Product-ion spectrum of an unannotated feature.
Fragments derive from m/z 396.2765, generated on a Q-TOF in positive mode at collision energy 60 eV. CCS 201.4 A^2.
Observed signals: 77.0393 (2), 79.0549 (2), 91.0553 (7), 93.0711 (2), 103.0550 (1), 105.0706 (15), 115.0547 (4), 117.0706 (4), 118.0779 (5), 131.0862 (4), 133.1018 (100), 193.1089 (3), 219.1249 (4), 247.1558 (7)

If [M+H]+ is correct, the neutral compound is 396.2765 - 1.0073 = 395.2692 Da.
formula_candidates=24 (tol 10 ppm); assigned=C23H33N5O; error=+1.8 ppm; rdbe=10
Annotated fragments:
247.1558 C13H19N4O+, loss of C10H15N
219.1249 C11H15N4O+, loss of C12H19N
133.1018 C10H13+, loss of C13H21N5O
131.0862 C10H11+, loss of C13H23N5O
118.0779 C9H10+, loss of C14H24N5O
117.0706 C9H9+, loss of C14H25N5O
115.0547 C9H7+, loss of C14H27N5O
105.0706 C8H9+, loss of C15H25N5O
91.0553 C7H7+, loss of C16H27N5O; benzyl/tropylium
Q: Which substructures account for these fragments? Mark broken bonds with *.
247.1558 *C1CCCN(c2cc(N3CCOCC3)ncn2)C1
133.1018 *Cc1c(C)cc(C)cc1C
131.0862 *Cc1c(C)cc(C)cc1C
118.0779 *c1c(C)cc(C)cc1C
Verdict: 1-[6-(morpholin-4-yl)pyrimidin-4-yl]-N-[(2,4,6-trimethylphenyl)methyl]piperidin-3-amine, formula C23H33N5O, SMILES c1nc(N2CCOCC2)cc(N2CCCC(NCc3c(C)cc(C)cc3C)C2)n1.
